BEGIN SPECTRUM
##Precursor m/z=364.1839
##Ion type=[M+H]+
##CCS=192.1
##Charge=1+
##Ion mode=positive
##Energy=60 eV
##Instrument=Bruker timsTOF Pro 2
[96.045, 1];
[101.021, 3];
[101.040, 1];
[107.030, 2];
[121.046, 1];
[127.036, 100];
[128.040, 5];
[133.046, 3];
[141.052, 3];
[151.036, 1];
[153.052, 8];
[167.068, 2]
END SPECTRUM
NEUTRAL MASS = 363.1758
CANDIDATE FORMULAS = C12H23F2N9S (+0.3 ppm), C19H23F2N3O2 (+2.2 ppm), C19H26FN3OS (-4.0 ppm), C13H25F4N3O4 (-4.1 ppm), C12H26N7O4P (-4.9 ppm); 55 CHNOPSFCl formulas within 10 ppm
FORMULA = C19H23F2N3O2
SMILES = n1oc(C)cc1CNC(=O)N1CCC(CCc2ccc(F)cc2F)CC1
